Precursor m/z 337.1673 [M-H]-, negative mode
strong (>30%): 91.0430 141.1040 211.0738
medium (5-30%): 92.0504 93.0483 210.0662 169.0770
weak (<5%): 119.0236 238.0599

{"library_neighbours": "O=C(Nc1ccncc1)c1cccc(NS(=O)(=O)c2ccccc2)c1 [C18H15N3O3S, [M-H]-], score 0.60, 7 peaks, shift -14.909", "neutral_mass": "338.1743", "formula": "C19H22N4O2", "precursor_ion": "C19H21N4O2-", "rdbe": "11", "groups": "amide; tertiary amine; benzene ring; pyridine; piperidine", "smiles": "CN1CCCCC1C(=O)Nc1cccc(C(=O)Nc2ccccn2)c1", "name": "1-methyl-N-{3-[(pyridin-2-yl)carbamoyl]phenyl}piperidine-2-carboxamide", "instrument": "Bruker timsTOF Pro 2", "collision_energy": "60 eV", "ccs": "196.0"}
